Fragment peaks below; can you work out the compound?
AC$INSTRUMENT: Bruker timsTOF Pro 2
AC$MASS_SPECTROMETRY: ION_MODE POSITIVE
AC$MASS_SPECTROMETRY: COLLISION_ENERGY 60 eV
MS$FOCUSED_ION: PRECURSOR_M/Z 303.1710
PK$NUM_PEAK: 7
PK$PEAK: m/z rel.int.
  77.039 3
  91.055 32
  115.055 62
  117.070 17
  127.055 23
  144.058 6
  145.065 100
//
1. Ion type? [M+H]+
2. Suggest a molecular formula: C17H22N2O3
3. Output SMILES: Cc1c(CNC(=O)NC2CC(CCO)C2)oc2ccccc12
